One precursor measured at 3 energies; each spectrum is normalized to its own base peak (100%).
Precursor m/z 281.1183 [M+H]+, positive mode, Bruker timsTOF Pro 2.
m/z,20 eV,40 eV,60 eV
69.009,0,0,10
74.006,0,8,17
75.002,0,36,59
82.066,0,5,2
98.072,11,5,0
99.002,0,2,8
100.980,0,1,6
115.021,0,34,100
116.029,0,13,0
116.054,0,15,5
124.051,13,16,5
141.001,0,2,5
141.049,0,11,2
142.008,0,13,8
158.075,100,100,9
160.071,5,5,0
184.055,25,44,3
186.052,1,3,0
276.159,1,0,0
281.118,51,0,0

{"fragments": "184.055 C7H10N3OS+; 158.075 C6H12N3S+; 142.008 C4H4N3OS+; 141.049 C6H9N2S+; 124.051 C5H6N3O+; 116.029 C3H6N3S+; 98.072 C4H8N3+", "formula": "C11H16N6OS", "smiles": "c1(NC(=O)Nc2cnn(C)c2)nnc(CC(C)C)s1"}
